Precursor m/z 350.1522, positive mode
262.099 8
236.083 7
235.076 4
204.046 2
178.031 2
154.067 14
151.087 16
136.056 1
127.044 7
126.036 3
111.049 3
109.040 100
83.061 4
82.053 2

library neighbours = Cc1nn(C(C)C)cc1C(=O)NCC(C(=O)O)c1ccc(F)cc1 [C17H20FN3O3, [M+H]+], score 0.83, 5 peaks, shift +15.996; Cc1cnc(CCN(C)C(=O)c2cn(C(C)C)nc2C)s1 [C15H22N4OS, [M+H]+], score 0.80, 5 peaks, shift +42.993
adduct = [M+H]+
candidate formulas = C17H20FN3O4 (+3.3 ppm), C10H23N9OS2 (-5.1 ppm), C11H21FN7O3P (+6.2 ppm), C11H25F2N3O5S (-9.7 ppm); 61 CHNOPSFCl formulas within 10 ppm
formula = C17H20FN3O4
fragments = 262.099 C13H13FN3O2+, 236.083 C11H11FN3O2+, 154.067 C8H9FNO+, 151.087 C8H11N2O+, 127.044 C6H6FNO+, 83.061 C4H7N2+
smiles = Cc1nn(C(C)C)cc1C(=O)Nc1ccc(OC(C)C(=O)O)c(F)c1
instrument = Bruker timsTOF Pro 2
collision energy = 40 eV
ccs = 180.9
